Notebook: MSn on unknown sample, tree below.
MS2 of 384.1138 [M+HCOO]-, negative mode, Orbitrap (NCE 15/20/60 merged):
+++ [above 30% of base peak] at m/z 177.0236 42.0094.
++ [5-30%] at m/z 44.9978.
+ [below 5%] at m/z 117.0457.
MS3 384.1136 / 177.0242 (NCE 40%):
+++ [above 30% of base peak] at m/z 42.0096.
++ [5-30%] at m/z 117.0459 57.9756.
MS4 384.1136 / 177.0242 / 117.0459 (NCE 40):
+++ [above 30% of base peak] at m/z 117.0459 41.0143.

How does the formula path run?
C18H18N5O3S-, minus C11H13NO3 gives C7H5N4S-, minus N2S gives C7H5N2-
FORMULA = C17H17N5OS
SMILES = Cc1cccc(NC(=O)CCSc2nnnn2-c2ccccc2)c1
